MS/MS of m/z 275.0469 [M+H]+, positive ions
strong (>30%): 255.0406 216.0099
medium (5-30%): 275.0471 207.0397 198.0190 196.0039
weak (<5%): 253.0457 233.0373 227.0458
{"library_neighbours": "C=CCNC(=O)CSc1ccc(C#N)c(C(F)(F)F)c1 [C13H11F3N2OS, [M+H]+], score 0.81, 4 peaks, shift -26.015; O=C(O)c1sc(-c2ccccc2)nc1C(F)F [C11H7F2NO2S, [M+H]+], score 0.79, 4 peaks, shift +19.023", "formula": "C11H9F3N2OS", "fragments": "255.0406 C11H9F2N2OS+; 216.0099 C9H5F3NS+", "groups": "amide, nitrile, thioether, benzene ring, trifluoromethyl", "smiles": "CNC(=O)CSc1ccc(C#N)c(C(F)(F)F)c1", "instrument": "Bruker timsTOF Pro 2", "collision_energy": "20 eV", "ccs": "161.3"}
